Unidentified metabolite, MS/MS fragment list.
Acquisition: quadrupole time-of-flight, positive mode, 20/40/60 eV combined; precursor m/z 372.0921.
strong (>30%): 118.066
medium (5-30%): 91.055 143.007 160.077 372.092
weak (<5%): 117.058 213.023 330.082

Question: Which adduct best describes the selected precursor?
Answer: [M+H]+
Question: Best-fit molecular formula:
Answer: C19H15ClFN3O2
Question: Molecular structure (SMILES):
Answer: CC(=O)N1c2ccccc2CC1c1nc(Cc2ccc(F)cc2Cl)no1
Question: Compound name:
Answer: 1-[(2S)-2-{3-[(2-chloro-4-fluorophenyl)methyl]-1,2,4-oxadiazol-5-yl}-2,3-dihydro-1H-indol-1-yl]ethan-1-one
